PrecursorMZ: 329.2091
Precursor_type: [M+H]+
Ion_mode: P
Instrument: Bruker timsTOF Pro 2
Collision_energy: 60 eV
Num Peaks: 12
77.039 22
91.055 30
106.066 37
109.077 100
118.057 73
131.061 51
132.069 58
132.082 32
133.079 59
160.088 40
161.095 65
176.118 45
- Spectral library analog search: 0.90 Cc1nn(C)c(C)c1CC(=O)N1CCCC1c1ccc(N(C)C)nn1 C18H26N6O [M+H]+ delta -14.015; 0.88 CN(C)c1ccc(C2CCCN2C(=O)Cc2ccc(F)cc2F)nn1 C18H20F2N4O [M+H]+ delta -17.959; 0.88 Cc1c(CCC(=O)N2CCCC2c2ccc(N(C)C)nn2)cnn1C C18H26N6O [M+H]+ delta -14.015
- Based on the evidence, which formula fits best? C17H24N6O
- Structure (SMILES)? Cc1c(CC(=O)N2CCCC2c2ccc(N(C)C)nn2)cnn1C
